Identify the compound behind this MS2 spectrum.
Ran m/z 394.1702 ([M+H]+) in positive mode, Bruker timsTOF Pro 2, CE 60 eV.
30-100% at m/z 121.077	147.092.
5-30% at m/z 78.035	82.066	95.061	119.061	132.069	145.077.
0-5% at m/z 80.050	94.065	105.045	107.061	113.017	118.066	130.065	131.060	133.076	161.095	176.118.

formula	C21H23N5OS
smiles	O=C(CN1CCN(c2ccccn2)CC1)Nc1nc(Cc2ccccc2)cs1
